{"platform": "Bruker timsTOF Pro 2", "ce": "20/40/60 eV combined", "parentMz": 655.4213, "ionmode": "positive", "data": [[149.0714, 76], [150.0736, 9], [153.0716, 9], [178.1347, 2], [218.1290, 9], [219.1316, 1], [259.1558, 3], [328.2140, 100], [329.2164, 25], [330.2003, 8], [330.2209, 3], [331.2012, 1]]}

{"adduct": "[2M+H]+", "neutral_mass": "327.2059", "formula": "C18H25N5O", "fragments": "328.2140 C18H26N5O+, 218.1290 C12H16N3O+, 149.0714 C8H9N2O+", "smiles": "Cc1nn(C)c(C)c1C1CCCN1C(=O)c1ccc(N(C)C)nc1", "name": "N,N-dimethyl-5-[2-(1,3,5-trimethyl-1H-pyrazol-4-yl)pyrrolidine-1-carbonyl]pyridin-2-amine"}
